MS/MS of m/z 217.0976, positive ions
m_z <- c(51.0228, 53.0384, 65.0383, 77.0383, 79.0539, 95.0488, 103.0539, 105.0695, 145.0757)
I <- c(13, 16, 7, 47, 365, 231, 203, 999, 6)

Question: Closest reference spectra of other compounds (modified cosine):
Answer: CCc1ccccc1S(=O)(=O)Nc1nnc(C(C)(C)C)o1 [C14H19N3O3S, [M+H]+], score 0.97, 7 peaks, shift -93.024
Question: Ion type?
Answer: [M+H]+
Question: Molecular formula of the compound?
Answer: C12H12N2O2
Question: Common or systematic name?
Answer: 1-(3-methylbenzyl)-1H-pyrazole-4-carboxylic acid
Question: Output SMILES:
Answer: Cc1cccc(Cn2cc(C(=O)O)cn2)c1
Question: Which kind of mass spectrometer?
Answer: Orbitrap ID-X
Question: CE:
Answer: NCE 60
